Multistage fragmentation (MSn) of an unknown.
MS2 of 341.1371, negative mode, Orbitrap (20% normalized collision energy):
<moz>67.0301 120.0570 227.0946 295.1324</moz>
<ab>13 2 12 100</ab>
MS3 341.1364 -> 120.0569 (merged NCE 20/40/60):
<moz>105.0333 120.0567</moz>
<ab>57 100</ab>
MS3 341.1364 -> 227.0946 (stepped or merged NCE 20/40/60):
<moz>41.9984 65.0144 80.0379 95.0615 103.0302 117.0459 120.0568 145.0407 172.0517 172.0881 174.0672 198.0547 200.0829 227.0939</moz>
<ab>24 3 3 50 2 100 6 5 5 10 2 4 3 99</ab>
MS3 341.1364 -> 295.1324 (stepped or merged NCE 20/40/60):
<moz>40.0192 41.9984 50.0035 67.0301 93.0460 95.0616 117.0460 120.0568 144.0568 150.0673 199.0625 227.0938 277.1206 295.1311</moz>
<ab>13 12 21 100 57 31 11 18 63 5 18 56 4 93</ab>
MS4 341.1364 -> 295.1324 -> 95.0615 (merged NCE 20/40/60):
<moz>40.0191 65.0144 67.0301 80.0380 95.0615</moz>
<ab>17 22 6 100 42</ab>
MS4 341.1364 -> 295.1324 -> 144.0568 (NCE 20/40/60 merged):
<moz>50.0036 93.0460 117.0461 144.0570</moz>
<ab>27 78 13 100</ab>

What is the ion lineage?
C16H17N6O3- -(C10H11N3O3)-> C6H6N3-
C16H17N6O3- -(C4H6N2O2)-> C12H11N4O-
C16H17N6O3- -(CH2O2)-> C15H15N6O- -(C10H8N4O)-> C5H7N2-
C16H17N6O3- -(CH2O2)-> C15H15N6O- -(C7H9N3O)-> C8H6N3-
Q: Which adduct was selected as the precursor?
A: [M+HCOO]-
Q: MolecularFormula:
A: C15H16N6O
Q: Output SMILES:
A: c1(CC)cc(C(=O)NCc2cccnc2-n2ccnc2)n[nH]1
